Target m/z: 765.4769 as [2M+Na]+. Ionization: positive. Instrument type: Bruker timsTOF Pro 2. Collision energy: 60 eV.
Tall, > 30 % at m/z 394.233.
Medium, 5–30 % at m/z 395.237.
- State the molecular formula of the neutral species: C19H29N7O
- Hydrogen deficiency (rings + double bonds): 9
